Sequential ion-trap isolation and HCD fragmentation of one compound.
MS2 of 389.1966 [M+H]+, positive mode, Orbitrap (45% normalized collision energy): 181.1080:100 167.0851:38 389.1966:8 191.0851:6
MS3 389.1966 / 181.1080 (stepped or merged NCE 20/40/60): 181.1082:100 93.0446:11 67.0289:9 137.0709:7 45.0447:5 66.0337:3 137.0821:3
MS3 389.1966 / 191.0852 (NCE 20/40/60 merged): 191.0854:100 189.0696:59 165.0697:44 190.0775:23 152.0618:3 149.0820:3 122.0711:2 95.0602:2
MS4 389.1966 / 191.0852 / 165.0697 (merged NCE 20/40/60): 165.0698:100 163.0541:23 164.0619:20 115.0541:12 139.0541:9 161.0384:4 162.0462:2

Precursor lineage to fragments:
C23H25N4O2+, minus C15H12O gives C8H13N4O+
C23H25N4O2+, minus C8H14N4O2 gives C15H11+, minus C2H2 gives C13H9+
Predicted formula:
C23H24N4O2
Output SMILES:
O=C(CC(c1ccccc1)c1ccccc1)Nc1cc(N2CCOCC2)ncn1
